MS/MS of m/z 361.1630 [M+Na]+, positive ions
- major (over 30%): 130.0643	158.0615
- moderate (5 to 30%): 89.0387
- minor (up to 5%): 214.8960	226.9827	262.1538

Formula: C19H22N4O2
Fragments: 158.0615 C10H8NO+; 130.0643 C9H8N+
Groups: amide, benzene ring, indole
Smiles: Cc1nc(C2(NC(=O)c3cn(C)c4ccccc34)CCCCC2)no1
Name: 1-methyl-N-[1-(5-methyl-1,2,4-oxadiazol-3-yl)cyclohexyl]-1H-indole-3-carboxamide
Instrument: Bruker timsTOF Pro 2
Collision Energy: 60 eV
Ccs: 193.9
